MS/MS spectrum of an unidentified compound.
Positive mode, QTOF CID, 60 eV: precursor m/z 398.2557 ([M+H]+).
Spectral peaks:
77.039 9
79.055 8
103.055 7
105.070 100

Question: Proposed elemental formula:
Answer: C22H31N5O2
Question: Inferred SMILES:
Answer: Cc1noc(C2CCN(C(=O)NC3CCN(Cc4ccccc4C)CC3)CC2)n1
Question: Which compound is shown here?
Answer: 4-(3-methyl-1,2,4-oxadiazol-5-yl)-N-{1-[(2-methylphenyl)methyl]piperidin-4-yl}piperidine-1-carboxamide
